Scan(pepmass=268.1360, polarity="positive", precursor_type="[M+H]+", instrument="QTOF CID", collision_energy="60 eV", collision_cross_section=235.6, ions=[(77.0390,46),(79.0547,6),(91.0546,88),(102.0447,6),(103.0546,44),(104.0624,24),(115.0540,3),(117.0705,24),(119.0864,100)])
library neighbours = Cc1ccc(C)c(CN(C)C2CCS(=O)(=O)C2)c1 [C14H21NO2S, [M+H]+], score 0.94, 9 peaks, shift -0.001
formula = C14H21NO2S
smiles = c1(C)ccc(C)c(CS(=O)CC(=O)NCCC)c1
